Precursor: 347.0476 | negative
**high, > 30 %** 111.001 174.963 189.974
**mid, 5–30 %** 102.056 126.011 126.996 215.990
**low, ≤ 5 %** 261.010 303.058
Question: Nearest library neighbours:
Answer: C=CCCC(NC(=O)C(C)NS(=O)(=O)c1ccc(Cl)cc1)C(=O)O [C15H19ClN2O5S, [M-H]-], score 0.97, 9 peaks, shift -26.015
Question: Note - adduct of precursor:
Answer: [M-H]-
Question: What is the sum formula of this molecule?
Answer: C13H17ClN2O5S
Question: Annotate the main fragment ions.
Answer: 189.974 C6H5ClNO2S-, 174.963 C6H4ClO2S-, 111.001 C6H4Cl-
Question: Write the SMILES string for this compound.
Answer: CCC(NC(=O)C(C)NS(=O)(=O)c1ccc(Cl)cc1)C(=O)O
Question: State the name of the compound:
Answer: 2-[2-(4-chlorobenzenesulfonamido)propanamido]butanoic acid
Question: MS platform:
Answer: Bruker timsTOF Pro 2
Question: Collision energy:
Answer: 40 eV
Question: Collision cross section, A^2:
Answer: 174.4
